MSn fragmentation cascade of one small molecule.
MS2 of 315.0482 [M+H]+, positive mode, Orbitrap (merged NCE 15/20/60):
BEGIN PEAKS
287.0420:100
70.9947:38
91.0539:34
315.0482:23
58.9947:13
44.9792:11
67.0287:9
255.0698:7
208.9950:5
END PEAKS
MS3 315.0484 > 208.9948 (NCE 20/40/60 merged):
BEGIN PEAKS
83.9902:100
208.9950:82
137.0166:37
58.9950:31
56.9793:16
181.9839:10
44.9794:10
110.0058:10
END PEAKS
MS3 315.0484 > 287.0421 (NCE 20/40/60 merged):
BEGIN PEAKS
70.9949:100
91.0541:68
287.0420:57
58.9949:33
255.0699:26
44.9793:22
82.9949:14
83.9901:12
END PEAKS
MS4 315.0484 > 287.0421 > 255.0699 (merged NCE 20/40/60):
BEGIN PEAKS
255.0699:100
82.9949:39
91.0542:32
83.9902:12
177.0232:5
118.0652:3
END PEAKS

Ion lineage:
C13H11N6S2+ -(N2)-> C13H11N4S2+ -(S)-> C13H11N4S+
Q: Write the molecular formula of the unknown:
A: C13H10N6S2
Q: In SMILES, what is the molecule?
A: n1nc2sc(-c3snnc3C)nn2c1Cc1ccccc1
